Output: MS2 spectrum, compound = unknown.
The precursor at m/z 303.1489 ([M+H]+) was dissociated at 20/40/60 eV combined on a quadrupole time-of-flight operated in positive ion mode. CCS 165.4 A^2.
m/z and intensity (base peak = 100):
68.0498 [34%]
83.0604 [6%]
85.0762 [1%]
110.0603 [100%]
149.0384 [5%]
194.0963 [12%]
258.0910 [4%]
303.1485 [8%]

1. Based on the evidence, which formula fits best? C12H22N4O3S
2. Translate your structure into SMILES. Cc1noc(C)c1CN1CCN(S(=O)(=O)N(C)C)CC1
